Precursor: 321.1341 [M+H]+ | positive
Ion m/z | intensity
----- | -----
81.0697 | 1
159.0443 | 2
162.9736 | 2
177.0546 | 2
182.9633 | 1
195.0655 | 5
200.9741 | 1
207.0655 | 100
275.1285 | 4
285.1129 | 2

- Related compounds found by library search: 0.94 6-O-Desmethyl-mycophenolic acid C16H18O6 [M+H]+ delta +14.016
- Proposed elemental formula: C17H20O6
- From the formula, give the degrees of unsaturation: 8
- What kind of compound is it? Isobenzofuranones
- Where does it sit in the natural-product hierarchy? Polyketides / Cyclic polyketides / Phthalide derivatives
- Proposed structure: COc1c(C)c2c(c(O)c1CC=C(C)CCC(=O)O)C(=O)OC2
- Which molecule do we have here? mycophenolic acid
- Genus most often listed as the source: Penicillium
- MS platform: Orbitrap ID-X
- Energy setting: 30% (normalized)
